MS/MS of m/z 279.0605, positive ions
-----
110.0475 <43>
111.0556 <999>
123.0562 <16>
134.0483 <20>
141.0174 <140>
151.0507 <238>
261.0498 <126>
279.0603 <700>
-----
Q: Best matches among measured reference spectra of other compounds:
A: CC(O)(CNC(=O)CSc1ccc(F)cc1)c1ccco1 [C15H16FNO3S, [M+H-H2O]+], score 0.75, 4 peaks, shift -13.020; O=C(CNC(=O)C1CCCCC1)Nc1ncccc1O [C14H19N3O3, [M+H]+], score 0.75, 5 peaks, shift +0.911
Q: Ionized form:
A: [M+H]+
Q: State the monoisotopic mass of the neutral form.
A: 278.0525
Q: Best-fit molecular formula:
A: C13H11FN2O2S
Q: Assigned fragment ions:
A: 151.0507 C7H7N2O2+, 141.0174 C7H6FS+, 111.0556 C5H7N2O+
Q: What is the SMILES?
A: O=C(CSc1ccc(F)cc1)Nc1ncccc1O
Q: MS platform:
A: Bruker timsTOF Pro 2
Q: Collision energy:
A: 20 eV
Q: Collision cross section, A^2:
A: 159.5
